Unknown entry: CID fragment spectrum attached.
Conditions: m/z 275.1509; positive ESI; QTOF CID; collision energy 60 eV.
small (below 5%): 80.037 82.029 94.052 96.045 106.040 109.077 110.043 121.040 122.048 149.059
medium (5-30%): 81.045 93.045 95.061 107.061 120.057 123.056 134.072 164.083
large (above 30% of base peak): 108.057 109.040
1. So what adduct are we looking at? [M+H]+
2. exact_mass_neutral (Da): 274.1430
3. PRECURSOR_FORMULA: C14H19N4O2+
4. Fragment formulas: 134.072 C7H8N3+; 123.056 C6H7N2O+; 109.040 C5H5N2O+; 95.061 C5H7N2+; 93.045 C5H5N2+
5. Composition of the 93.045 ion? C5H5N2+
6. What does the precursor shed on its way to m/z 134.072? C7H11NO2
7. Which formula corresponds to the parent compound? C14H18N4O2
8. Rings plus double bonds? 8
9. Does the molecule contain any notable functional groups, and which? amide; pyrazole
10. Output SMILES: CCC1CC1NC(=O)c1oc(-c2cnn(C)c2)nc1C
